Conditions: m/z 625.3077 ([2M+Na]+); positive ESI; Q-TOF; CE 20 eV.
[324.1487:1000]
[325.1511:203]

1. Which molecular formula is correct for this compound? C17H20FN3O
